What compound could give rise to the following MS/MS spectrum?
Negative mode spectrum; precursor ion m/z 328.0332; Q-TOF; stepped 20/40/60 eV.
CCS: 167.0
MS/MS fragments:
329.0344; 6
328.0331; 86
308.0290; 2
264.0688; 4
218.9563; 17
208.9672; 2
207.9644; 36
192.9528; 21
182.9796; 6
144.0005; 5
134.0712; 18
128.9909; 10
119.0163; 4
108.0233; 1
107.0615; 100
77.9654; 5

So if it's [M-H]-, the molecule itself is 328.0332 + 1.0073 = 329.0405 Da.
Accurate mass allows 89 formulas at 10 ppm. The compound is C13H13ClFN3O2S (+1.1 ppm, 8 rings plus double bonds).
The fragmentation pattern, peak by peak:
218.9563 C7H3ClFNO2S-, loss of C6H9N2
207.9644 C6H4ClFNO2S-, loss of C7H8N2
192.9528 C6H3ClFO2S-, loss of C7H9N3
134.0712 C7H8N3-, loss of C6H4ClFO2S
128.9909 C6H3ClF-, loss of C7H9N3O2S
107.0615 C6H7N2-, loss of C7H5ClFNO2S
77.9654 NO2S-, loss of C13H12ClFN2
These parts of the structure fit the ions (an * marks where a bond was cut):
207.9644 *N(*)S(=O)(=O)c1cc(F)ccc1Cl
192.9528 *S(=O)(=O)c1cc(F)ccc1Cl
134.0712 *N1Cc2c[nH]nc2C(C)C1
128.9909 *c1cc(F)ccc1Cl
Spectrum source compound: CC1CN(S(=O)(=O)c2cc(F)ccc2Cl)Cc2c[nH]nc21, C13H13ClFN3O2S.
